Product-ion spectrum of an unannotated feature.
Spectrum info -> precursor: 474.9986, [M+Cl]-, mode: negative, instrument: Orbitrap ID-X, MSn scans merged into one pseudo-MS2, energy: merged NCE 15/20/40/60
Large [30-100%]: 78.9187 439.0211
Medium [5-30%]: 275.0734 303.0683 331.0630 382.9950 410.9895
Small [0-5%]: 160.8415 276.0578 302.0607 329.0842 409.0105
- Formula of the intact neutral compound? C20H14BrFN4O2
- SMILES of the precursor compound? Fc1ccc(-c2nc3cnc(Br)cn3c2Nc2ccc3c(c2)OCCO3)cc1
